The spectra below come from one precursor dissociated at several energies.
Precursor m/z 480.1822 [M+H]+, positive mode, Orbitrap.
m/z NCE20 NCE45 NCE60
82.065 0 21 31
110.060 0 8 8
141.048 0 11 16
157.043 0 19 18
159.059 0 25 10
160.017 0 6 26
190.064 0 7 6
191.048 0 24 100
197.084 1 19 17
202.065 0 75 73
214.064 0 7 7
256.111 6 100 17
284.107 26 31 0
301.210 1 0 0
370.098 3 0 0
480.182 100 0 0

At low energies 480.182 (C22H31ClN5O3S+) dominates the spectrum; 191.048 (C6H11N2O3S+) does so at high energies.
1. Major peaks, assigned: 256.111 C11H18N3O2S+; 202.065 C7H12N3O2S+; 197.084 C10H14ClN2+; 191.048 C6H11N2O3S+; 160.017 C4H6N3O2S+; 159.059 C6H11N2OS+; 157.043 C6H9N2OS+; 82.065 C5H8N+
2. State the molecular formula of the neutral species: C22H30ClN5O3S
3. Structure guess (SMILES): CC(C)n1cnc(S(=O)(=O)N2CCC(C(=O)N3CCN(c4cccc(Cl)c4)CC3)CC2)c1
4. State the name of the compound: 1-(3-CHLOROPHENYL)-4-(1-{[1-(PROPAN-2-YL)-1H-IMIDAZOL-4-YL]SULFONYL}PIPERIDINE-4-CARBONYL)PIPERAZINE
